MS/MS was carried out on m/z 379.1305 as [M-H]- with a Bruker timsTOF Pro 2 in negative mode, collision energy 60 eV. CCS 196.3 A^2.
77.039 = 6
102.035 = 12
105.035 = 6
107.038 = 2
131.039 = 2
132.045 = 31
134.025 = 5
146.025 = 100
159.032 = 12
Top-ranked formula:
C21H20N2O5
What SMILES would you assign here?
O1CCCC1COc1cccc(NC(=O)CN2C(=O)c3ccccc3C2=O)c1
